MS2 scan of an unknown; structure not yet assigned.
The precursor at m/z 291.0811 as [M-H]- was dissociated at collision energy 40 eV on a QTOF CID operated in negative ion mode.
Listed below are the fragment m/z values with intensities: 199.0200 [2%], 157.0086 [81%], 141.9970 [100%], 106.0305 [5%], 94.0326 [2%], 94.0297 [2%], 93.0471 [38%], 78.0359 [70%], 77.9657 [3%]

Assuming [M-H]-, subtracting the adduct gives 291.0811 + 1.0073 = 292.0884 Da for the neutral.
Mass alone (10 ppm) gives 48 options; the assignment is C14H16N2O3S, error +0.7 ppm, RDBE 8.
My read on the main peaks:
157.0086 C5H5N2O2S-, loss of C9H10O
141.9970 C5H4NO2S-, loss of C9H11NO
78.0359 C5H4N-, loss of C9H11NO3S
Substructure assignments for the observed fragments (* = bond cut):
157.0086 *NS(=O)(=O)c1cccnc1
141.9970 *S(=O)(=O)c1cccnc1
78.0359 *c1cccnc1
Structure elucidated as O=S(=O)(NC(CO)Cc1ccccc1)c1cccnc1; its formula is C14H16N2O3S.
